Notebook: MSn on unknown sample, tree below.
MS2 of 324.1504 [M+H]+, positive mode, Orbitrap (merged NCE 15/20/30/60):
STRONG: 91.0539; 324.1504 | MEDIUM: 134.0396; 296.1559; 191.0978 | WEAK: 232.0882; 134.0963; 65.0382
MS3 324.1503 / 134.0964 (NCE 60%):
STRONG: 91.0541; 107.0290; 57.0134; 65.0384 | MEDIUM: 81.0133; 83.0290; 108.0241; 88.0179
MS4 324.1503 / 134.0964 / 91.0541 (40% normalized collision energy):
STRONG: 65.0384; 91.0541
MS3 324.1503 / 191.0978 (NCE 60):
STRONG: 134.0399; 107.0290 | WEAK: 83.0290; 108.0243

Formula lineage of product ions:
C19H19FN3O+, minus C10H7FN2O gives C9H12N+, minus C2H5N gives C7H7+
C19H19FN3O+, minus C8H7NO gives C11H12FN2+
Q: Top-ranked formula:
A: C19H18FN3O
Q: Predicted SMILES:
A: N#Cc1ccc(CN2CCN(Cc3ccccc3)C(=O)C2)c(F)c1
